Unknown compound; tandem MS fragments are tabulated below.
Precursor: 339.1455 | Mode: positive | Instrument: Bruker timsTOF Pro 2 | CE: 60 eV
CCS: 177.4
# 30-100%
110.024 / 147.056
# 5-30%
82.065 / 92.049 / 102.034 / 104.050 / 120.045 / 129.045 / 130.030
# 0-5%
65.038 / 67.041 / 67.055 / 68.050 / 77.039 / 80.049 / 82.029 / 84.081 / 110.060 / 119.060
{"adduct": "[M+H]+", "formula": "C18H18N4O3", "smiles": "Cc1cc(C(=O)N2CCC(n3cnc4ccccc4c3=O)CC2)no1", "name": "3-[1-(5-methyl-1,2-oxazole-3-carbonyl)piperidin-4-yl]-3,4-dihydroquinazolin-4-one"}
